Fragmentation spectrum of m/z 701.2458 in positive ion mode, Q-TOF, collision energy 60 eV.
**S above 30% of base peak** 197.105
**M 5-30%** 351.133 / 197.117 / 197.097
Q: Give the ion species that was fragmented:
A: [2M+H]+
Q: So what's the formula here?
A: C16H16F2N4O3
Q: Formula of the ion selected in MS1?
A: C32H33F4N8O6+
Q: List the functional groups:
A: amide, benzene ring, pyrrolidine, aryl fluoride
Q: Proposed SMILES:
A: Nc1nnc(C23COCC2CN(C(=O)Cc2c(F)cccc2F)C3)o1
